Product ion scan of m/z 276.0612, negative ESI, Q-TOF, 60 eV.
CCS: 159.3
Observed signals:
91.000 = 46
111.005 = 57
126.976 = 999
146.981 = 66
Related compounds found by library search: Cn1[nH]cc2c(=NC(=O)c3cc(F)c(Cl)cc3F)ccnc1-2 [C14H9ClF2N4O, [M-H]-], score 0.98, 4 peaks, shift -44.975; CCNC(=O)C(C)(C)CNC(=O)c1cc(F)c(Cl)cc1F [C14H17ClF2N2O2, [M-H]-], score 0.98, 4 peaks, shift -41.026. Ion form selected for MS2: [M-H]-. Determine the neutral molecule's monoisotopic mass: 277.0681. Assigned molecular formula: C12H14ClF2NO2. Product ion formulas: 146.981 C6H2ClF2-, 126.976 C6HClF-, 111.005 C6HF2-. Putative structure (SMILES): CCC(O)CCNC(=O)c1cc(F)c(Cl)cc1F.
